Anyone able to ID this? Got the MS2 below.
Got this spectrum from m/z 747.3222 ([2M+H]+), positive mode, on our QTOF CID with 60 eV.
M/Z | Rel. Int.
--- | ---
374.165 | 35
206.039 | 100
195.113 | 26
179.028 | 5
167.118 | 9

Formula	C18H23N5O2S
Groups	amide; lactam; piperidine; pyrazole; thiazole
Smiles	CCc1csc(-n2cc(C(=O)N3CCC4(CCN(C)C4=O)CC3)cn2)n1
Name	8-[1-(4-ethyl-1,3-thiazol-2-yl)-1H-pyrazole-4-carbonyl]-2-methyl-2,8-diazaspiro[4.5]decan-1-one
